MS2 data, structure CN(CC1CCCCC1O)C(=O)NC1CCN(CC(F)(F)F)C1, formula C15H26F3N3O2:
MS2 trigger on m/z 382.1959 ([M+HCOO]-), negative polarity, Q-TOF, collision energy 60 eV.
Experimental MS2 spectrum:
ions <- data.frame(mz = c(97.065, 99.036, 107.052, 107.064, 109.065, 109.069, 122.032, 140.108, 142.117, 142.124),
  intensity = c(206, 39, 78, 23, 160, 29, 21, 1000, 34, 185))
